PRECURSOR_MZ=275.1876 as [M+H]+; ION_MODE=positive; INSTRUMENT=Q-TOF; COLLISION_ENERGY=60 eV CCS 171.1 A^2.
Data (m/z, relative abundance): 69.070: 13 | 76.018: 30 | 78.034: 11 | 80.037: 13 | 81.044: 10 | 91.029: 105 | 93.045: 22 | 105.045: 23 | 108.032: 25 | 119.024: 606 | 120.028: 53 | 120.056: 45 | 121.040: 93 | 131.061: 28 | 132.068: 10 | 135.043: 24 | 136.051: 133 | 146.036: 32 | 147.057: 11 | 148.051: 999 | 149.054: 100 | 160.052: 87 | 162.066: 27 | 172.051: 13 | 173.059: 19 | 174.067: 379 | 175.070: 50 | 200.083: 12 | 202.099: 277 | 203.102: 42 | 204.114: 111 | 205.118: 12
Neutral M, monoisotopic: 274.1794. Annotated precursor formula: C15H23N4O+. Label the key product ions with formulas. 202.099 C11H12N3O+, 174.067 C9H8N3O+, 148.051 C7H6N3O+, 136.051 C6H6N3O+, 119.024 C6H3N2O+. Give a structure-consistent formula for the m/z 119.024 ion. C6H3N2O+. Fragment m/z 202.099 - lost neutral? C4H11N. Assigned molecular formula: C15H22N4O. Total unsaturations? 7. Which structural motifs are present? aniline nitrogen; urea; pyridine; piperidine; pyrrolidine. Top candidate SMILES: O=C(Nc1ccc(N2CCCCC2)nc1)N1CCCC1.
